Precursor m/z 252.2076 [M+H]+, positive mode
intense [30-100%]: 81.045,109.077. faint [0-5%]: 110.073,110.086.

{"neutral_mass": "251.1998", "formula": "C14H25N3O", "precursor_ion": "C14H26N3O+", "smiles": "CCn1cc(CNCC2CCOC2C(C)C)cn1", "instrument": "Bruker timsTOF Pro 2", "collision_energy": "40 eV", "ccs": "162.6"}
